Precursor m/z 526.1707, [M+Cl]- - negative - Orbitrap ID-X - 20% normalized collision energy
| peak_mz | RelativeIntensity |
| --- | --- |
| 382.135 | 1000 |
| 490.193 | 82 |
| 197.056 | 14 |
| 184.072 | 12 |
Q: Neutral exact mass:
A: 491.2016
Q: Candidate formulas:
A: C19H33ClF3N3O6 (+0.6 ppm), C22H29N5O8 (-0.6 ppm), C19H35ClN7O2PS (+2.8 ppm), C26H35ClNO4P (+4.2 ppm); 124 CHNOPSFCl formulas within 5 ppm
Q: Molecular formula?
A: C22H29N5O8
Q: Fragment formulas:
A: 490.193 C22H28N5O8-; 382.135 C15H20N5O7-
Q: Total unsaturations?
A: 11
Q: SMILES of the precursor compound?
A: CCOC(=O)C=CC(=O)N(CC(N)=O)NC(=O)C(C)NC(=O)C(C)NC(=O)OCc1ccccc1
